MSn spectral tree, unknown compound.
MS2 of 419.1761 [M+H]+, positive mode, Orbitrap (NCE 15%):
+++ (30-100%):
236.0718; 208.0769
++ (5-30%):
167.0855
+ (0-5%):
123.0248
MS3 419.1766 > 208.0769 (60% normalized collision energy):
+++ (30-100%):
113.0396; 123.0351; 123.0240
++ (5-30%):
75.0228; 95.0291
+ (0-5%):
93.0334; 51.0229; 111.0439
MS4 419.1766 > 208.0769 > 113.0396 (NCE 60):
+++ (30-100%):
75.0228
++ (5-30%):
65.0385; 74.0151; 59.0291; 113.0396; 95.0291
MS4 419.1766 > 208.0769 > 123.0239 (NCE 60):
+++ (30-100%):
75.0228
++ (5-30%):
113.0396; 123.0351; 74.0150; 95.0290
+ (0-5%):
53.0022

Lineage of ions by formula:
C25H24FN2O3+ -(C14H13NO)-> C11H11FNO2+ -(C4H7NO)-> C7H4FO+
Formula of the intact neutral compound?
C25H23FN2O3
Inferred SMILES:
O=C(NCc1ccc(-c2ccccc2)cc1)C1CC(O)CN1C(=O)c1ccc(F)cc1
